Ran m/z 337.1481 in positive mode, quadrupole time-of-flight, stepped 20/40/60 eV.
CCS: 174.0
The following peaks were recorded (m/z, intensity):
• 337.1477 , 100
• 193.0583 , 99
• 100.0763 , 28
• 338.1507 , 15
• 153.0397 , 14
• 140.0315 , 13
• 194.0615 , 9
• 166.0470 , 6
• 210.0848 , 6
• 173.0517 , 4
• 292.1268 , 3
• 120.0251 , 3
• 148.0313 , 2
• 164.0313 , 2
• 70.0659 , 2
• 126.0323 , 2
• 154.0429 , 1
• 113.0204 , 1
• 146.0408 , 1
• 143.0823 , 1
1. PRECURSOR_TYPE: [M+H]+
2. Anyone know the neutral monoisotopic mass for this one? 336.1398
3. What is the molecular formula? C16H18F2N4O2
4. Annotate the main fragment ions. 292.1268 C15H16F2N3O+; 210.0848 C10H10F2N3+; 193.0583 C10H7F2N2+; 100.0763 C5H10NO+
5. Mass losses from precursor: CH3NO (formamide (or NH3 + CO)) to 292.1268
6. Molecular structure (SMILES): CN1CCOC(C(=O)NCc2ccn(-c3c(F)cccc3F)n2)C1
